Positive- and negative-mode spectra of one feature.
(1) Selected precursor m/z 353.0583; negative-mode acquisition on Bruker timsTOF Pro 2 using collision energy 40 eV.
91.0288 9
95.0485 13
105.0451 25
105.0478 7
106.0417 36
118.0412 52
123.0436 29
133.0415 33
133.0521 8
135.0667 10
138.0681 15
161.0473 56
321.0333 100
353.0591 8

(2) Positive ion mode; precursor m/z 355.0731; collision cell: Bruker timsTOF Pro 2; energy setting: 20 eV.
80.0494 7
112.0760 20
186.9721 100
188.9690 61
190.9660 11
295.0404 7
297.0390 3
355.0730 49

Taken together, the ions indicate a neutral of 354.0656 from 353.0583 as [M-H]-, 354.0658 from 355.0731 as [M+H]+.
Neutral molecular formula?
C15H16Cl2N4O2
Formula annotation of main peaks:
from the [M-H]- precursor, 321.0333 C14H11Cl2N4O-, 161.0473 C7H5N4O-, 133.0415 C7H5N2O-, 118.0412 C6H4N3-, 106.0417 C5H4N3-
Inferred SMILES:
COC1CN(C(=O)c2ccc(C)c(Cl)c2Cl)CC1c1c[nH]nn1
